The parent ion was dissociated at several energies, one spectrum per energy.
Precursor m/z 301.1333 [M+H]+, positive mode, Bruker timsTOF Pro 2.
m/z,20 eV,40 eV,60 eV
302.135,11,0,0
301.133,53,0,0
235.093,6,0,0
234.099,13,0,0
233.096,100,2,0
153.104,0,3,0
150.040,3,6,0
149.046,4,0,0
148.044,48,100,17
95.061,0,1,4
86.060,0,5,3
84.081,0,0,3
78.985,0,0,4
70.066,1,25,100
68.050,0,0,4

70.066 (C4H8N+) becomes the base peak at high energy, while 233.096 (C9H17N2O3S+) holds that role at low energy.
Exercise: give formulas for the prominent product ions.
233.096 C9H17N2O3S+; 148.044 C5H10NO2S+; 70.066 C4H8N+
Molecular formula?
C12H20N4O3S
Please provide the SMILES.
CC(Cn1cccn1)NC(=O)C1CCCN1S(C)(=O)=O
